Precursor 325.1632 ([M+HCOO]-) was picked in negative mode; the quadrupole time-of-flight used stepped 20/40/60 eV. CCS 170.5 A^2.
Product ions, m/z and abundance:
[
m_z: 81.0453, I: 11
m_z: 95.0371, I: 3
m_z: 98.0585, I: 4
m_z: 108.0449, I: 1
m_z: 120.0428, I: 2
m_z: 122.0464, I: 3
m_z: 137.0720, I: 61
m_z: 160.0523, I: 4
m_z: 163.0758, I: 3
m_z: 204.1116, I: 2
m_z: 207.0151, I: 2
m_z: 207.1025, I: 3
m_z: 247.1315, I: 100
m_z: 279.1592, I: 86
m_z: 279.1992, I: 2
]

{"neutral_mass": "280.1648", "fragments": "279.1592 C12H19N6O2-; 247.1315 C11H15N6O-; 137.0720 C7H9N2O-; 95.0371 C3H3N4-; 81.0453 C4H5N2-", "formula": "C12H20N6O2", "groups": "amide, methoxy, tertiary amine, pyrrolidine", "smiles": "COCC1(C(N)=O)CCCN1Cc1nnnn1C1CC1"}
